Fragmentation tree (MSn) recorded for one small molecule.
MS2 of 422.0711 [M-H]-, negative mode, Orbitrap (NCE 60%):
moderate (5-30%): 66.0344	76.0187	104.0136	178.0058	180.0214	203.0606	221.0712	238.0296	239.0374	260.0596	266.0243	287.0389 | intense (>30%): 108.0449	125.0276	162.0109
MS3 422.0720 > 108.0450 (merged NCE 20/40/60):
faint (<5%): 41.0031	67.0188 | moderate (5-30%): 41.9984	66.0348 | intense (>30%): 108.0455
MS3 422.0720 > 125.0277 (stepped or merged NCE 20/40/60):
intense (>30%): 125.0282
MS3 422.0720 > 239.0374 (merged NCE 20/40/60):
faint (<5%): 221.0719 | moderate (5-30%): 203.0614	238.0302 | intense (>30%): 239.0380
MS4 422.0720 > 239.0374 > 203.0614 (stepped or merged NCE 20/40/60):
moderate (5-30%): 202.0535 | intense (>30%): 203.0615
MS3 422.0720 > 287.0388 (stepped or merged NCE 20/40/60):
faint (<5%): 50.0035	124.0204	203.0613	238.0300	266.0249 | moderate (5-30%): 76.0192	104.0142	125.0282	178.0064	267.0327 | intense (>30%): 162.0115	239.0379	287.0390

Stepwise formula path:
C22H14ClFN3O3- -(C16H8ClFN2O2)-> C6H6NO-
C22H14ClFN3O3- -(C16H10ClN2O2)-> C6H4FNO-
C22H14ClFN3O3- -(C8H6FNO3)-> C14H8ClN2- -(ClH)-> C14H7N2-
C22H14ClFN3O3- -(C7H5NO2)-> C15H9ClFN2O-
Question: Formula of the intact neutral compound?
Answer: C22H15ClFN3O3
Question: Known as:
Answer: N-{4-[(7-chloroquinolin-4-yl)oxy]-3-fluorophenyl}-6-methyl-2-oxo-1,2-dihydropyridine-3-carboxamide
Question: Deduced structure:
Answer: Cc1ccc(C(=O)Nc2ccc(Oc3ccnc4cc(Cl)ccc34)c(F)c2)c(=O)[nH]1
